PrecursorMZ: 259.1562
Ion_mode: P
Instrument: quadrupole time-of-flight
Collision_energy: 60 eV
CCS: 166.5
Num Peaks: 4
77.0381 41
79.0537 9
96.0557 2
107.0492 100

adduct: [M+H]+
formula: C14H18N4O
smiles: CCOc1ccc(CN2CCn3cnnc3C2)cc1
